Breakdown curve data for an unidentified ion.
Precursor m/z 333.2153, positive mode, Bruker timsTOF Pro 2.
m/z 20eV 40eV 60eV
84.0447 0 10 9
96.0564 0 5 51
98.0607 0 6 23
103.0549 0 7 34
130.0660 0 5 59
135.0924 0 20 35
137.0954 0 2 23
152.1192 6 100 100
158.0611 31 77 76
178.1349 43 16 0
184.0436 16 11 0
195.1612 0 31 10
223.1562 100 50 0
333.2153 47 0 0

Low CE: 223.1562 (C11H19N4O+) most intense. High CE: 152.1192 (C8H14N3+) most intense.
Adduct	[M+H]+
Fragments	223.1562 C11H19N4O+; 195.1612 C10H19N4+; 178.1349 C10H16N3+; 152.1192 C8H14N3+; 135.0924 C8H11N2+; 98.0607 C5H8NO+; 96.0564 C4H6N3+
Formula	C15H24N8O
Smiles	CC(C)(C)c1n[nH]c(C2CN(Cc3nnnn3C3CC3)CCO2)n1
